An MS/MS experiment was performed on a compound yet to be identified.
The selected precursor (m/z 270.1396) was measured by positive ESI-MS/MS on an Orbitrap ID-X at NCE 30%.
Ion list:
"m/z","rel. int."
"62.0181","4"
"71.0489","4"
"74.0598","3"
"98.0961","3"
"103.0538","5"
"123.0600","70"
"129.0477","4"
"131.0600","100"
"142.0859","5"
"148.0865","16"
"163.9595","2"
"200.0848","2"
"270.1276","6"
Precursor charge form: [M+H]+
Exact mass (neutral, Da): 269.1328
Which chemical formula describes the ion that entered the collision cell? C16H17FN3+
Can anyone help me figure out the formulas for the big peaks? 148.0865 C8H10N3+; 131.0600 C8H7N2+; 123.0600 C8H8F+; 103.0538 C8H7+
Interpret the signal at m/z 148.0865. C8H10N3+
What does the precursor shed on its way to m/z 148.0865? C8H7F
Determine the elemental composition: C16H16FN3
Index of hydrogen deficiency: 10
Substructures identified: secondary amine; benzene ring; pyrazole; aryl fluoride
Deduced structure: c1n[nH]c2cc(CNC(C)c3ccccc3F)ccc12
